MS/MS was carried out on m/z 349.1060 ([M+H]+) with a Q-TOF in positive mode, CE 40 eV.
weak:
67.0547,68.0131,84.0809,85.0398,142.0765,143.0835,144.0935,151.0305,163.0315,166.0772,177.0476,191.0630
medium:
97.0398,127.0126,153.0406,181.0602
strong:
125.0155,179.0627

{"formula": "C16H17ClN4O3", "groups": "carboxylic acid; amide; benzene ring; aryl chloride", "smiles": "O=C(Cn1cc(C(=O)O)nn1)NC1(c2cccc(Cl)c2)CCCC1"}
